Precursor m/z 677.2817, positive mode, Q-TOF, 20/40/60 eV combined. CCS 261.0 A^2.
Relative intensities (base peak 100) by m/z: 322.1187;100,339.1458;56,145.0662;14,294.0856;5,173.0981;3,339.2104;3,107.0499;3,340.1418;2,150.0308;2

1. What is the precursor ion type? [2M+H]+
2. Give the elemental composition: C18H18N4O3
3. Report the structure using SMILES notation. NC(=O)c1nccnc1C(=O)N1CCC2(CCc3ccccc3O2)C1
